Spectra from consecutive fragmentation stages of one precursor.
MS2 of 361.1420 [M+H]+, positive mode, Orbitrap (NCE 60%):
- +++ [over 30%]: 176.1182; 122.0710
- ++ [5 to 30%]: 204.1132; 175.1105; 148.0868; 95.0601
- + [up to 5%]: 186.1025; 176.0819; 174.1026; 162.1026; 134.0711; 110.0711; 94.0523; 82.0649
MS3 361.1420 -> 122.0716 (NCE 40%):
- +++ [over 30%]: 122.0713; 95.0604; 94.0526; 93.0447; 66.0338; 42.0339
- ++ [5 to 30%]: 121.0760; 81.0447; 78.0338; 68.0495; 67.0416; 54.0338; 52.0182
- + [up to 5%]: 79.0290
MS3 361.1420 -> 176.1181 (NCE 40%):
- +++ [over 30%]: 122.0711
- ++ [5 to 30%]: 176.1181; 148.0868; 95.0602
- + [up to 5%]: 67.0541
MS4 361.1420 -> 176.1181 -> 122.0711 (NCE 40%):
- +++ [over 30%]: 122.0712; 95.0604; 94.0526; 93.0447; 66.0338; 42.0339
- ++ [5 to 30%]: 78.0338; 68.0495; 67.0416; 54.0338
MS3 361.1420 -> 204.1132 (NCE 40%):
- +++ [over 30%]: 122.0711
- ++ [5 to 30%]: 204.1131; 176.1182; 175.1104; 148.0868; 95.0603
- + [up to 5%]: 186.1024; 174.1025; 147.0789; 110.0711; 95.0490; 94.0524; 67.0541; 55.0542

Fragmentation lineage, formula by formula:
C18H22ClN4O2+ -(C12H14ClNO2)-> C6H8N3+
C18H22ClN4O2+ -(C8H8ClNO2)-> C10H14N3+ -(C4H6)-> C6H8N3+
C18H22ClN4O2+ -(C7H8ClNO)-> C11H14N3O+
Molecular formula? C18H21ClN4O2
What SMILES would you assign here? COc1ccc(Cl)cc1NC(=O)C1CCN(c2ccc(C)nn2)CC1
